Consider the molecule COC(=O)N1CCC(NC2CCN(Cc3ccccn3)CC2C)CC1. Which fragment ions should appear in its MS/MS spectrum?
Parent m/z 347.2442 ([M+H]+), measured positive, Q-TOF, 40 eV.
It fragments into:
69.0701 4 C5H9+
82.0653 17 C5H8N+
92.0495 17 C6H6N+
93.0578 8 C6H7N+
94.0650 7 C6H8N+
96.0810 18 C6H10N+
97.0887 40 C6H11N+
106.0653 4 C7H8N+
110.0973 7 C7H12N+
121.0765 79 C7H9N2+
132.0814 2 C9H10N+
133.0770 4 C8H9N2+
158.0970 8 C11H12N+
160.1120 5 C11H14N+
161.1075 2 C10H13N2+
172.1121 6 C12H14N+
187.1238 3 C12H15N2+
189.1396 100 C12H17N2+
234.0704 22
